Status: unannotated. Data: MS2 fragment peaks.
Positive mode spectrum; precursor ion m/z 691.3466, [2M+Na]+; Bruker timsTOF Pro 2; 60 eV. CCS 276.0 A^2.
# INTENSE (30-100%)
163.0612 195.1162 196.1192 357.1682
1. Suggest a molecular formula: C20H22N4O
2. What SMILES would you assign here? Cc1ccccc1C(NC(=O)c1cn(CC)nn1)c1ccccc1C
